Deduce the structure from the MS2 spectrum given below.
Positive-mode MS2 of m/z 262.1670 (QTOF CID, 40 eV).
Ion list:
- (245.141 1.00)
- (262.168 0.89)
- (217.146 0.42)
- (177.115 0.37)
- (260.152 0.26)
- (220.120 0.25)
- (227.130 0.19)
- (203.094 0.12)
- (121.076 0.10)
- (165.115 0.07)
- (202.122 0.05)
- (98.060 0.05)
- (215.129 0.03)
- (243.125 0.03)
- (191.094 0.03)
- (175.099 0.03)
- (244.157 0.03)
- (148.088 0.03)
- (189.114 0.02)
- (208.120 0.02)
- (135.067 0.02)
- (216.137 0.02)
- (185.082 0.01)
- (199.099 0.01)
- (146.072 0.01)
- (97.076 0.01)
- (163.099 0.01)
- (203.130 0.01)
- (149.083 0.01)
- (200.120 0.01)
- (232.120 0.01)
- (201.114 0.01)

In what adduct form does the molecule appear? [M+H]+. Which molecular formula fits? C13H19N5O. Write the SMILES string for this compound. C1CCN(c2cc(N3CCC(C(N)=O)C3)ncn2)C1. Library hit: 1-[6-(pyrrolidin-1-yl)pyrimidin-4-yl]pyrrolidine-3-carboxamide.
